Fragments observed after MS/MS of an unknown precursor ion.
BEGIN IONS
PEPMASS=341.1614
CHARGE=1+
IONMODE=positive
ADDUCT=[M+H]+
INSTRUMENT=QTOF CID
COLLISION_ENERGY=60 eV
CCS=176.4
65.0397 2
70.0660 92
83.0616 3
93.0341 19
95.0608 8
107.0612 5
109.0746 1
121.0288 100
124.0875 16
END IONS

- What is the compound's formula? C18H20N4O3
- Which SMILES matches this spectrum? Cc1nccc(CNC(=O)C2CCCN2C(=O)c2ccccc2O)n1
